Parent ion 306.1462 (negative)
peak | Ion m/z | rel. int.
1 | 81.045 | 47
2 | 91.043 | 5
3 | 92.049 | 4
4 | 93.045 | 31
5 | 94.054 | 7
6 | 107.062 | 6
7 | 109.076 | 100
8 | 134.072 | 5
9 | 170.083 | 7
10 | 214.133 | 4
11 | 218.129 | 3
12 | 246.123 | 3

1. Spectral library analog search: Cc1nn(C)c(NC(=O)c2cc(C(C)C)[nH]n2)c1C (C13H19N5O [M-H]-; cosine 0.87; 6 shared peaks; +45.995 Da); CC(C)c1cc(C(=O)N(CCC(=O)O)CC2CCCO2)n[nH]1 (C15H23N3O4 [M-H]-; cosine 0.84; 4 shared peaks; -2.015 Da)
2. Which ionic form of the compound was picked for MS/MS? [M-H]-
3. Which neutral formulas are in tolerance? C15H27ClFNS (-0.7 ppm), C15H21N3O4 (+0.9 ppm), C13H23F2N3OS (+1.6 ppm), C13H26NO5P (-4.5 ppm); 21 CHNOPSFCl formulas within 10 ppm
4. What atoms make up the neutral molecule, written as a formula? C15H21N3O4
5. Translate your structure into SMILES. CC(C)c1cc(C(=O)N2CC3COCCC3(C(=O)O)C2)n[nH]1
6. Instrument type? Bruker timsTOF Pro 2
7. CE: 60 eV
8. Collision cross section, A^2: 177.0
